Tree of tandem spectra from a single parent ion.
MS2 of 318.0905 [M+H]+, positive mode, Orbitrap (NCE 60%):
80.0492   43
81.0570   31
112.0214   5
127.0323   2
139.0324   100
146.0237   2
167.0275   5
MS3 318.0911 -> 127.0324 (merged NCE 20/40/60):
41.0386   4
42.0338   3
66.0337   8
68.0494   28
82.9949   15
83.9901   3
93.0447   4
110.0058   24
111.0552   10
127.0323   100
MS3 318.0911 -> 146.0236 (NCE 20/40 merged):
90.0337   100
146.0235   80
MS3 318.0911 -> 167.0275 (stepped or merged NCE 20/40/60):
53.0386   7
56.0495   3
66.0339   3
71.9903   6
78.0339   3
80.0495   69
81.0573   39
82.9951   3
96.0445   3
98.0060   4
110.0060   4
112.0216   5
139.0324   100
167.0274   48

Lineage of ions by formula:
C15H16N3O3S+ -(C10H9NO3)-> C5H7N2S+
C15H16N3O3S+ -(C7H12N2OS)-> C8H4NO2+
C15H16N3O3S+ -(C8H9NO2)-> C7H7N2OS+
- Identify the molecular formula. C15H15N3O3S
- Suggested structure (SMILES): c1ccc(NC(=O)CSc2nccc(C)n2)c(C(=O)OC)c1
